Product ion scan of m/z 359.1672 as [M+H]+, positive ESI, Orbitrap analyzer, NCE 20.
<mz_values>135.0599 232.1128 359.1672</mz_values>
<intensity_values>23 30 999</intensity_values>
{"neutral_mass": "358.1605", "candidate_formulas": "C12H28FN4O3PS (-1.3 ppm), C16H27ClN4OS (+1.4 ppm), C19H20F2N4O (-1.7 ppm), C16H26F4O2S (+2.7 ppm); 34 CHNOPSFCl formulas within 5 ppm", "formula": "C19H20F2N4O", "smiles": "Cc1ncnc(N2CCN(C(=O)C3(c4ccc(F)cc4)CC3)CC2)c1F"}
